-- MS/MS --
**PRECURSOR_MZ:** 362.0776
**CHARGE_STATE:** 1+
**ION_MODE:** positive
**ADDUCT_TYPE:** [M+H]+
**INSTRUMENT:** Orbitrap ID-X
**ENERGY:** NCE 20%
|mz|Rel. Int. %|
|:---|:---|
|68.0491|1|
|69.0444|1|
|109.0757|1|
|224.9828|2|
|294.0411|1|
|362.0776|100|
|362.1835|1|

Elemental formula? C14H14F3N3O3S
RDBE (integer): 8
Write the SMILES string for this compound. O=S(=O)(c1ccccc1OC(F)(F)F)N1CC(Cn2ccnc2)C1
